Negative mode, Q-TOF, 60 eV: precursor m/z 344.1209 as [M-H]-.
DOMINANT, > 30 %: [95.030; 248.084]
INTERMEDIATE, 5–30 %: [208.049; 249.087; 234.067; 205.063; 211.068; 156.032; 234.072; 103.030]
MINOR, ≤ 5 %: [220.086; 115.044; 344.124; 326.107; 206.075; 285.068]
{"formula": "C21H16FN3O", "fragments": "248.084 C15H10N3O-; 234.067 C14H8N3O-; 220.086 C14H10N3-; 156.032 C9H4N2O-; 95.030 C6H4F-", "smiles": "Cc1cccn2c(NC(=O)c3ccc(F)cc3)c(-c3ccccc3)nc12", "name": "4-fluoro-N-{8-methyl-2-phenylimidazo[1,2-a]pyridin-3-yl}benzamide"}
